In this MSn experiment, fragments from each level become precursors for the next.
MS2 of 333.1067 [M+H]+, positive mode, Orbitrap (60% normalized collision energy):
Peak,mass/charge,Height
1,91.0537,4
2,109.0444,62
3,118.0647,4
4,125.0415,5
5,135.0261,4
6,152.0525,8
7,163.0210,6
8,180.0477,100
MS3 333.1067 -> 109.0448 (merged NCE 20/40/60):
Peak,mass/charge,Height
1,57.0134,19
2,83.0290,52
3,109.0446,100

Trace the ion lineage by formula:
C17H18FN2O2S+ -(C10H12N2O2S)-> C7H6F+
1. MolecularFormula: C17H17FN2O2S
2. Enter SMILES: NC(=O)c1c(NC(=O)Cc2ccc(F)cc2)sc2c1CCCC2
